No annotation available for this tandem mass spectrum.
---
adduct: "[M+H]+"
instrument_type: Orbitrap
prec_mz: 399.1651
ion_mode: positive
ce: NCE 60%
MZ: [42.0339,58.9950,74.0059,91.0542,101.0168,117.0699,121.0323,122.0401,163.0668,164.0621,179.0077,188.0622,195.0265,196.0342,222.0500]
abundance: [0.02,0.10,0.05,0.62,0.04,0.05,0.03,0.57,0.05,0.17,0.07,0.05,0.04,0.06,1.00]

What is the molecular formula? C21H23FN4OS. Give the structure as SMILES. CC(CCc1ccccc1)NC(=O)C(C)Sc1n[nH]c(-c2ccccc2F)n1.
